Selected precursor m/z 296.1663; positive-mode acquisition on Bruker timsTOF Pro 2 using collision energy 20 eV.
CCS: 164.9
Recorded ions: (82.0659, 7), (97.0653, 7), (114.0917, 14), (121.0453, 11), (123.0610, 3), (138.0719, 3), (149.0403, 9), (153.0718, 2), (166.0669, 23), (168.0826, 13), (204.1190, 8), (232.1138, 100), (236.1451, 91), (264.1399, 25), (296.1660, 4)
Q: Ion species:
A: [M+H]+
Q: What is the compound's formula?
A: C16H22FNO3
Q: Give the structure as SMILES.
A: COC1CCCC1NC(=O)C(C)(OC)c1ccccc1F
